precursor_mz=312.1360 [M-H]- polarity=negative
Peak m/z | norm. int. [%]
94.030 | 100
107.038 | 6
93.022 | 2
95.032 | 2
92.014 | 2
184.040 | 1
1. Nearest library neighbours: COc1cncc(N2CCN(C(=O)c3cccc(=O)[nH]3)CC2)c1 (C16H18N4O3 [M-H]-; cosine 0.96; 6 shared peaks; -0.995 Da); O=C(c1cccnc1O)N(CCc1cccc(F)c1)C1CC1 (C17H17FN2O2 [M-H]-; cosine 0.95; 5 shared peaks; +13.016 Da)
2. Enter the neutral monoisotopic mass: 313.1426
3. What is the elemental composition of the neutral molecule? C17H19N3O3
4. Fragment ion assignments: 107.038 C6H5NO-; 94.030 C5H4NO-
5. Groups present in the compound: amide, methoxy, aniline nitrogen, benzene ring, pyridine, piperazine
6. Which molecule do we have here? 6-[4-(3-methoxyphenyl)piperazine-1-carbonyl]-1,2-dihydropyridin-2-one
7. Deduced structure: COc1cccc(N2CCN(C(=O)c3cccc(=O)[nH]3)CC2)c1
8. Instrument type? Bruker timsTOF Pro 2
9. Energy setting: 60 eV
10. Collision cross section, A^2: 181.1
